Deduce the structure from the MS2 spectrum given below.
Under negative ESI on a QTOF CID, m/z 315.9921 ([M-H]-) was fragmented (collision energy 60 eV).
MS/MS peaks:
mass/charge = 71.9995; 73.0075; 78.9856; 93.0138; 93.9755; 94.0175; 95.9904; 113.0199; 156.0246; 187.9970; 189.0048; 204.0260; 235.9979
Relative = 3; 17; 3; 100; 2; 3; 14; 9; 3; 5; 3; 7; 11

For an [M-H]- ion, the uncharged species has mass 315.9921 + 1.0073 = 316.9994 Da.
Mass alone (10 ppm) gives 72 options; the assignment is C12H9F2NO3S2, error +0.6 ppm, RDBE 8.
Sub-formulas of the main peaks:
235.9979 C11H4F2NOS-, loss of CH4O2S
187.9970 C10H3FNS-, loss of C2H5FO3S
113.0199 C6H3F2-, loss of C6H5NO3S2
93.0138 C6H2F-, loss of C6H6FNO3S2
73.0075 C6H-, loss of C6H7F2NO3S2
Matched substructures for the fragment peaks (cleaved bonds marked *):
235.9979 *c1ccsc1NC(=O)c1ccc(F)cc1F
113.0199 *c1ccc(F)cc1F
Record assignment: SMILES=CS(=O)(=O)c1ccsc1NC(=O)c1ccc(F)cc1F; formula=C12H9F2NO3S2
Other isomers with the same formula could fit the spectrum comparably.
